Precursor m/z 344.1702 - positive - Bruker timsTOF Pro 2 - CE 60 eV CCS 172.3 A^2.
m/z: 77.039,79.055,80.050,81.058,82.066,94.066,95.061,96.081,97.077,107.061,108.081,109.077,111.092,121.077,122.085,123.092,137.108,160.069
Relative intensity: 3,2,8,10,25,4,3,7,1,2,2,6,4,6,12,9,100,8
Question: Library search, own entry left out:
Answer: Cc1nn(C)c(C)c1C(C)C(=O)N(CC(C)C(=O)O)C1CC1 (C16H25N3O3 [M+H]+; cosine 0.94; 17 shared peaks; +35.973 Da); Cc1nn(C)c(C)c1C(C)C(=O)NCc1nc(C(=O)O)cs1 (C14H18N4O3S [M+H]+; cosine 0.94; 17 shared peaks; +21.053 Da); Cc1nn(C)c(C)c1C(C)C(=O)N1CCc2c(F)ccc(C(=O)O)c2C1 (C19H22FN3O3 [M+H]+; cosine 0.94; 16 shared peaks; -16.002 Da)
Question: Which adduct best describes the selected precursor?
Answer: [M+H]+
Question: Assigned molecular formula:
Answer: C15H20F3N5O
Question: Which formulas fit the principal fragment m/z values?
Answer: 137.108 C8H13N2+, 123.092 C7H11N2+, 111.092 C6H11N2+, 95.061 C5H7N2+
Question: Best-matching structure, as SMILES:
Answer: Cc1nn(C)c(C)c1C(C)C(=O)Nc1c(C)c(C(F)(F)F)nn1C
